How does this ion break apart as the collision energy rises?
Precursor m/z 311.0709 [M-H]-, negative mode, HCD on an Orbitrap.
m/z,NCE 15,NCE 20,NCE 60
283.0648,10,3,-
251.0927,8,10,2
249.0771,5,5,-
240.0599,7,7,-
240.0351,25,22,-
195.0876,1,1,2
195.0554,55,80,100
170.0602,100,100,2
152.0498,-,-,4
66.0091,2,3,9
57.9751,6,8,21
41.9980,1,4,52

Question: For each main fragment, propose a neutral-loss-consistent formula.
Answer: 170.0602 C11H8NO-, 57.9751 CNS-, 41.9980 CNO-
Question: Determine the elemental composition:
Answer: C14H12N6OS
Question: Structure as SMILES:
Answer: Cn1nnc(NC(=S)NC(=O)c2ccc3ccccc3c2)n1
